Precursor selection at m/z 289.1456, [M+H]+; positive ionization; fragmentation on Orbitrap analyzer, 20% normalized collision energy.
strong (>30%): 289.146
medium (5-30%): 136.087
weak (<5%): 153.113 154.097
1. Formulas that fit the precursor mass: C15H17FN4O (-1.1 ppm), C7H19ClF2N8 (-2.1 ppm), C10H17F5N4 (+3.4 ppm); 12 CHNOPSFCl formulas within 5 ppm
2. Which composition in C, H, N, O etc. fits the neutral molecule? C15H17FN4O
3. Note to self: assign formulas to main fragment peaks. 153.113 C7H13N4+, 136.087 C7H10N3+
4. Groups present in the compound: amide; benzene ring; aryl fluoride
5. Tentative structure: Cc1nc2n(n1)CC(NC(=O)Cc1ccc(F)cc1)CC2
